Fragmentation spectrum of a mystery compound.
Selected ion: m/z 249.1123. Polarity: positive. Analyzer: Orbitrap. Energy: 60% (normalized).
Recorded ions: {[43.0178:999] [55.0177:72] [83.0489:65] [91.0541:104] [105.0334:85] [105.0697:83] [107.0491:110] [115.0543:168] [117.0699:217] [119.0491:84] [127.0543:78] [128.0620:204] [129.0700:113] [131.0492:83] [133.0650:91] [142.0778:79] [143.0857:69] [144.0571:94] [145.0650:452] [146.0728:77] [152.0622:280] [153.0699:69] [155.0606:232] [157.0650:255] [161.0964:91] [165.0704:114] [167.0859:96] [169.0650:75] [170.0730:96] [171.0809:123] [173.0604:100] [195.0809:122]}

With [M+H]+ as the ion type, we get M = 249.1123 - 1.0073 = 248.1050.
5 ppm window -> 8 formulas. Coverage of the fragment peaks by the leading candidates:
C14H16O4 +0.7 ppm, 80%
C9H17ClN4O2 +4.1 ppm, 50%
C8H17N4O3P +4.8 ppm, 81%
Rather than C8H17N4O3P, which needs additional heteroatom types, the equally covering C14H16O4 is selected (+0.7 ppm, RDBE 7).
My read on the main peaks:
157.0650 C11H9O+, loss of C3H8O3
152.0622 C12H8+, loss of C2H9O4
145.0650 C10H9O+, loss of C4H8O3
117.0699 C9H9+, loss of C5H8O4
43.0178 C2H3O+, loss of C12H14O3
Associated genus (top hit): Penicillium
Final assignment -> 3-(4-Oxopentyl)-8-hydroxy-3,4-dihydro-1H-2-benzopyran-1-one, C14H16O4, CC(=O)CCCC1Cc2cccc(O)c2C(=O)O1
